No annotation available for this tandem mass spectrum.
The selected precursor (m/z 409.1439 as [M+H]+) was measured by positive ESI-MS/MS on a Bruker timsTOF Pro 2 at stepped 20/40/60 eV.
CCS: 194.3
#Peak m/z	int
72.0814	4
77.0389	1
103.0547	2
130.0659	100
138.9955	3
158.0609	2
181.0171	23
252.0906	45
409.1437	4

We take [M+H]+, so the intact neutral weighs 409.1439 - 1.0073 = 408.1366 Da.
186 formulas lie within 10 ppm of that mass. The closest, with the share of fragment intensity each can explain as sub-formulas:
C20H20N6O2S -0.5 ppm, 100%
C14H19F3N6O5 -0.7 ppm, 100%
C22H21ClN4O2 +3.2 ppm, 100%
Fragments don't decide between C22H21ClN4O2 and C20H20N6O2S here. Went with C22H21ClN4O2 (+3.2 ppm, RDBE 14).
Fragment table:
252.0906 C12H15ClN3O+, loss of C10H7NO
181.0171 C8H6ClN2O+, loss of C14H16N2O
130.0659 C9H8N+, loss of C13H14ClN3O2; indolylmethyl (quinolinium)
72.0814 C4H10N+, loss of C18H12ClN3O2
Identified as N-{[5-(2-chlorophenyl)-1,3,4-oxadiazol-2-yl]methyl}-2-(1H-indol-3-yl)-N-propylacetamide (C22H21ClN4O2); SMILES: CCCN(Cc1nnc(-c2ccccc2Cl)o1)C(=O)Cc1c[nH]c2ccccc12
